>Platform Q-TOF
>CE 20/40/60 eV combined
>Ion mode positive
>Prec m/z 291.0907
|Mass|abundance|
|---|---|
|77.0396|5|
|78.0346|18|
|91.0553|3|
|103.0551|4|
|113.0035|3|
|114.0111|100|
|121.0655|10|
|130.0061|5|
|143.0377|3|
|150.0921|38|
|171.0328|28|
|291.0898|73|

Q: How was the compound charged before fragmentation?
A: [M+H]+
Q: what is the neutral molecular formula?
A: C15H15ClN2O2
Q: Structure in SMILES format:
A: CC(c1cccc(O)c1)N(C)C(=O)c1ccncc1Cl
